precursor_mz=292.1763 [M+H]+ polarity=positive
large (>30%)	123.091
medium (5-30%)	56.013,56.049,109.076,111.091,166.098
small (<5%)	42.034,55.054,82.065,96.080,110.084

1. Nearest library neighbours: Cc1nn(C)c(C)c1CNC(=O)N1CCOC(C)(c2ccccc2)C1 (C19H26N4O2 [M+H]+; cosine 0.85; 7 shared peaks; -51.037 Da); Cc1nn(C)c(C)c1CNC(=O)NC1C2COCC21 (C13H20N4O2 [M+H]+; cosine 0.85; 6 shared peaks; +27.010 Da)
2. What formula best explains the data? C14H21N5O2
3. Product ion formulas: 166.098 C8H12N3O+; 123.091 C7H11N2+; 56.013 C2H2NO+
4. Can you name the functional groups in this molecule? urea; pyrazole
5. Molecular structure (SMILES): CCc1onc(C)c1NC(=O)NCc1c(C)nn(C)c1C
6. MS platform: Orbitrap ID-X
7. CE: NCE 60
